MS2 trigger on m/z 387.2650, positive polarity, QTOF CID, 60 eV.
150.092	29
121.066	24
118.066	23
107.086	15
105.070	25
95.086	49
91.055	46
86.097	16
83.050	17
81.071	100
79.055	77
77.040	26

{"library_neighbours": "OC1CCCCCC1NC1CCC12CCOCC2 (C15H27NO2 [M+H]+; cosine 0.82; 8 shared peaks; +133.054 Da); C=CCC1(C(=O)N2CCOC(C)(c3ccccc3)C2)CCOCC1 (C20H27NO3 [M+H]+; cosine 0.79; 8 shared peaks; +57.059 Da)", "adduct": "[M+H]+", "candidate_formulas": "C18H37F3N2OS (-0.4 ppm), C23H34N2O3 (+2.0 ppm), C18H34F4N2O2 (+5.4 ppm); 30 CHNOPSFCl formulas within 10 ppm", "formula": "C23H34N2O3", "precursor_ion": "C23H35N2O3+", "smiles": "COc1ccccc1C(CNC(=O)C1(C2CC2)CCOCC1)N1CCCCC1"}
